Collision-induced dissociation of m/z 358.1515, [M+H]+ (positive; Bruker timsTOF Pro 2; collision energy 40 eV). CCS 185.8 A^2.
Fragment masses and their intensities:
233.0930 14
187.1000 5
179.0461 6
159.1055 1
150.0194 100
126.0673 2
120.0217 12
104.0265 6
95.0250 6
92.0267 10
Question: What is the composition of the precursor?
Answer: C17H20N5O4+
Question: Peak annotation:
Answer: 233.0930 C12H13N2O3+; 179.0461 C8H7N2O3+; 150.0194 C7H4NO3+; 95.0250 C4H3N2O+
Question: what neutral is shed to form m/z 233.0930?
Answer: C5H7N3O
Question: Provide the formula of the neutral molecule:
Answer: C17H19N5O4
Question: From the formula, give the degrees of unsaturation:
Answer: 11
Question: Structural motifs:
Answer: amide, nitro, benzene ring, piperidine, pyrazole
Question: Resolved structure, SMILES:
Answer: c1cc(C(=O)N2CCCC(n3ccc(C(=O)NC)n3)C2)ccc1[N+](=O)[O-]
